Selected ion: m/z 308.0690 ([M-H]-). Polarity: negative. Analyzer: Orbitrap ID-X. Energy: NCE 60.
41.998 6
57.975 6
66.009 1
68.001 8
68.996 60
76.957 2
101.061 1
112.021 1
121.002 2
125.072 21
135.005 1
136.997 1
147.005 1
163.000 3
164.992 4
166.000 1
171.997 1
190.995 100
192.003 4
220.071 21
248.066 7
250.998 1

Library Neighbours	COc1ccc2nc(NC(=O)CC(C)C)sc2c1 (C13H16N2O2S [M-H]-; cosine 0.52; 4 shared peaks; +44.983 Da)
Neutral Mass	309.0759
Candidate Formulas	C9H8F5N7 (+0.5 ppm), C11H14F3N3O2S (+1.3 ppm), C14H8FN7O (-3.8 ppm); 30 CHNOPSFCl formulas within 5 ppm
Formula	C11H14F3N3O2S
Fragments	248.066 C9H9F3N3O2-, 220.071 C8H9F3N3O-, 68.996 CF3-, 68.001 C2N2O-, 41.998 CNO-
Diagnostic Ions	41.998 = cyanate
Smiles	CC(C)(C)C(=O)NC1(C(F)(F)F)N=C2SCCN2C1=O
